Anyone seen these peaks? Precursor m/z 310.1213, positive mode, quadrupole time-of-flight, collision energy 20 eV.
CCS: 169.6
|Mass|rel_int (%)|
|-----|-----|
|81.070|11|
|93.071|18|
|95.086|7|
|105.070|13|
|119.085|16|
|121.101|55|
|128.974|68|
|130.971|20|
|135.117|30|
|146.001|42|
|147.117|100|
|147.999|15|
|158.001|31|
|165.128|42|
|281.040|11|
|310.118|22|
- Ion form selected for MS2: [M+H]+
- What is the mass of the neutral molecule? 309.1132
- Formula, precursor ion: C16H21ClNO3+
- Main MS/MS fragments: 165.128 C11H17O+, 158.001 C6H5ClNO2+, 147.117 C11H15+, 146.001 C5H5ClNO2+, 135.117 C10H15+, 128.974 C5H2ClO2+, 121.101 C9H13+, 93.071 C7H9+
- Composition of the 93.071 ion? C7H9+
- Anyone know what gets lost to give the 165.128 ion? C5H4ClNO2
- State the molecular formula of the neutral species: C16H20ClNO3
- Rings/DBs: 7
- Functional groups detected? amide; furan; aryl chloride
- Molecular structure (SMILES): O=C(c1ccoc1Cl)N1CC2(CCC2)C1C1CCOCC1
